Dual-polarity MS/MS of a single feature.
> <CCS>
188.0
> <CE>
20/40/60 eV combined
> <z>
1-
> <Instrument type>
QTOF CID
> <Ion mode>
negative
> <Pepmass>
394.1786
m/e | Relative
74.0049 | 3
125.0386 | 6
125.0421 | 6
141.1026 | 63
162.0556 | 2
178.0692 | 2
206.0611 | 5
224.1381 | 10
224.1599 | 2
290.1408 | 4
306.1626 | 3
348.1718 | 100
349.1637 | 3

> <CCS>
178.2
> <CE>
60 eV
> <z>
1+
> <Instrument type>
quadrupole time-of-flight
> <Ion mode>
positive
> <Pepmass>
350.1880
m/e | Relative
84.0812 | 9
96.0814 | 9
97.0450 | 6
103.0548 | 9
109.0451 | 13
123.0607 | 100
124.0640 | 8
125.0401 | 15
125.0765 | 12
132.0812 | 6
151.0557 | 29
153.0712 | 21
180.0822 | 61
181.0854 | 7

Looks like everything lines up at 349.1804 from 394.1786 as [M+HCOO]-; 349.1807 from 350.1880 as [M+H]+ neutral.
Q: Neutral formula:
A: C18H24FN3O3
Q: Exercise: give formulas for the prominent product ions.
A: from the [M+HCOO]- precursor, 348.1718 C18H23FN3O3-, 141.1026 C7H13N2O-, 125.0421 C7H6FO-
Q: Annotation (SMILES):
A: CC(=O)NC1CCCN(C(=O)CN2CCOc3cccc(F)c3C2)C1
